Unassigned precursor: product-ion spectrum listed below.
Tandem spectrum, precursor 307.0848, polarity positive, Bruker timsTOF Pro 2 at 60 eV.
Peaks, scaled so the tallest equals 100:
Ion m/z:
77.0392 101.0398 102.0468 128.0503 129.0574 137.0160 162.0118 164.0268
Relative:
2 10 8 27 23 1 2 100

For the [M+H]+ case the neutral comes to 307.0848 - 1.0073 = 306.0775 Da.
formula_candidates=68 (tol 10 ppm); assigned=C15H15ClN2O3; error=+1.3 ppm; rdbe=9
Candidate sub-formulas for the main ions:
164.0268 C9H7ClN+, loss of C6H9NO3
129.0574 C9H7N+, loss of C6H9ClNO3
128.0503 C9H6N+, loss of C6H10ClNO3
101.0398 C8H5+, loss of C7H11ClN2O3
Fragment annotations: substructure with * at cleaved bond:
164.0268 *Cc1c[nH]c2ccc(Cl)cc12
129.0574 *Cc1c[nH]c2ccc(*)cc12
128.0503 *Cc1c[nH]c2ccc(*)cc12
Our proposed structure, O=C(Cc1c[nH]c2ccc(Cl)cc12)NCC1(C(=O)O)CC1, matches the formula C15H15ClN2O3.
